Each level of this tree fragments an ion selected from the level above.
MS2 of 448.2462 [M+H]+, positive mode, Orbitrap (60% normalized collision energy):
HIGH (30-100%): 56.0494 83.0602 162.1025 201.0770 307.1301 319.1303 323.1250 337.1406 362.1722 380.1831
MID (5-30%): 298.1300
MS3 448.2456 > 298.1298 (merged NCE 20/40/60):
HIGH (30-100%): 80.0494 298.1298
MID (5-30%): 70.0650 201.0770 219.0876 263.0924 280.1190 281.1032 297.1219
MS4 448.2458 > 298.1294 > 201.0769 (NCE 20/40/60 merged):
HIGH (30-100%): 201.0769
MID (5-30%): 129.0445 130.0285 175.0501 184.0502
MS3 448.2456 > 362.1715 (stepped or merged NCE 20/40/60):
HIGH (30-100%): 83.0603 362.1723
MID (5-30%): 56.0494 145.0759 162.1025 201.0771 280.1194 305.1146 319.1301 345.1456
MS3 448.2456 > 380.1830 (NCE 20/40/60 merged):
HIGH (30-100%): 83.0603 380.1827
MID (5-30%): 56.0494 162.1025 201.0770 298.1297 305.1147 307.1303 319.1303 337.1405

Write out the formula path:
C24H30N7O2+ -(C5H10O)-> C19H20N7O+
C24H30N7O2+ -(C5H8)-> C19H22N7O2+
1. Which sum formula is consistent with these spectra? C24H29N7O2
2. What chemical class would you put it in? Organoheterocyclic compounds > Diazinanes > Piperazines
3. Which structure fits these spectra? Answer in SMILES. CC(=O)c1c(C)c2cnc(Nc3ccc(N4CCNCC4)cn3)nc2n(C2CCCC2)c1=O
4. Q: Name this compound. Palbociclib
